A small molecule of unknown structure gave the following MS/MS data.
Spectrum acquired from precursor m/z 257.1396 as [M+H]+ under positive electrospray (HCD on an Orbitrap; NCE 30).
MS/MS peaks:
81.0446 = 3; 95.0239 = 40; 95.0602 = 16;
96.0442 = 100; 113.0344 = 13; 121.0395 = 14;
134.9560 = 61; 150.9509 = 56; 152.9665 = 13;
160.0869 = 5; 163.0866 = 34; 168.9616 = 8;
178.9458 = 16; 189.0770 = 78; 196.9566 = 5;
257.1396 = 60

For [M+H]+ the neutral molecule weighs 257.1396 - 1.0073 = 256.1323.
Candidates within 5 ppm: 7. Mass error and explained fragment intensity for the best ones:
C14H16N4O -0.3 ppm, 63%
C6H18ClFN8 -1.5 ppm, 17%
C14H24S2 +1.5 ppm, 17%
C11H17FN4O2 -4.8 ppm, 47%
C13H20O5 +4.9 ppm, 0%
Fragment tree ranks C14H16N4O first (-0.3 ppm, RDBE 9).
Fragment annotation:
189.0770 C9H9N4O+, loss of C5H8
163.0866 C9H11N2O+, loss of C5H6N2
160.0869 C9H10N3+, loss of C5H7NO
121.0395 C6H5N2O+, loss of C8H12N2
95.0602 C5H7N2+, loss of C9H10N2O
95.0239 C4H3N2O+, loss of C10H14N2
Suggested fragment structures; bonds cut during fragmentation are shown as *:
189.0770 *n1nccc1C(=O)Nc1ccncc1
163.0866 *C(=O)c1ccnn1C1CCCC1
121.0395 *C(=O)Nc1ccncc1
95.0602 *Nc1ccncc1
Assigned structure O=C(Nc1ccncc1)c1ccnn1C1CCCC1; molecular formula C14H16N4O.
